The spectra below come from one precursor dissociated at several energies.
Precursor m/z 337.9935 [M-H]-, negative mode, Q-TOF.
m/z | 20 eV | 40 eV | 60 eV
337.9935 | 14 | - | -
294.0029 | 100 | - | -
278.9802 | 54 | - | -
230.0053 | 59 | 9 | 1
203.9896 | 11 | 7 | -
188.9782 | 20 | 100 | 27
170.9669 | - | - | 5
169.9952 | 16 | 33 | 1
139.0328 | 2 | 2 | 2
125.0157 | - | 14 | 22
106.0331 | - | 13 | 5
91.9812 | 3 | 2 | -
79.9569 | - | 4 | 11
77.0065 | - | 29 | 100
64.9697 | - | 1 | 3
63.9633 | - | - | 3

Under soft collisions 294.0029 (C10H13ClNO3S2-) leads; under hard collisions 77.0065 (C2H5OS-) leads.
Which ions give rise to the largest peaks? 294.0029 C10H13ClNO3S2-, 278.9802 C9H10ClNO3S2-, 230.0053 C9H9ClNO2S-, 203.9896 C7H7ClNO2S-, 188.9782 C7H6ClO2S-, 169.9952 C3H8NO3S2-, 125.0157 C7H6Cl-, 106.0331 C3H8NOS-. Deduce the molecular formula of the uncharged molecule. C11H14ClNO5S2. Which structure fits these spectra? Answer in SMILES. Cc1c(C(=O)O)cc(Cl)cc1S(=O)(=O)NCC[S+](C)[O-]. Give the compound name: 5-chloro-3-[(2-methanesulfinylethyl)sulfamoyl]-2-methylbenzoic acid.
